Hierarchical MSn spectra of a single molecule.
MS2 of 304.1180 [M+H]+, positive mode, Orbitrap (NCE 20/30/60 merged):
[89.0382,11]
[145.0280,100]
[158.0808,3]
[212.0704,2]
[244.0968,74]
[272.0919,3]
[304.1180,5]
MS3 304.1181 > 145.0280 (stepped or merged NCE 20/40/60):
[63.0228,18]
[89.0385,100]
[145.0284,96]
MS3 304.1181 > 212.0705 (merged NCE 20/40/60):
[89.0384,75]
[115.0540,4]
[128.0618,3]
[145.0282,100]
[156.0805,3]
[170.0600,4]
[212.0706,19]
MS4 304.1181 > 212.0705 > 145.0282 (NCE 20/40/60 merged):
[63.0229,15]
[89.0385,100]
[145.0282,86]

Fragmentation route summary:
C16H18NO5+ -(C7H13NO3)-> C9H5O2+
C16H18NO5+ -(C3H8O3)-> C13H10NO2+ -(C4H5N)-> C9H5O2+
Q: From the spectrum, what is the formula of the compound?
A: C16H17NO5
Q: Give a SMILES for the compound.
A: COC(=O)C1CC(OC)CN1C(=O)c1cc2ccccc2o1
